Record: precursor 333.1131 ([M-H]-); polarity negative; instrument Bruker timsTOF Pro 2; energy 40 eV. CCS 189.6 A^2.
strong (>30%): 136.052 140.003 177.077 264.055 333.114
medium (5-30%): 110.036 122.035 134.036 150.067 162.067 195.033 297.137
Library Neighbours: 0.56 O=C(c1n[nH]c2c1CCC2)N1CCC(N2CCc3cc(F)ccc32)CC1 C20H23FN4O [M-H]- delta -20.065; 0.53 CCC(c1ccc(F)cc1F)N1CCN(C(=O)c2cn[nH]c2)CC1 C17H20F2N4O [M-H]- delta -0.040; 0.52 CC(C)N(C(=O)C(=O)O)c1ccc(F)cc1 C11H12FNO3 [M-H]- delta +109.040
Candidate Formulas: C16H19ClN4O2 (+2.2 ppm), C8H23ClN6O4S (+4.1 ppm), C14H15FN6O3 (+4.2 ppm), C9H24ClN4O5P (+9.3 ppm); 76 CHNOPSFCl formulas within 10 ppm
Formula: C16H19ClN4O2
Smiles: COc1ccnc(N2CCN(Cc3cc(O)cc(Cl)c3)CC2)n1
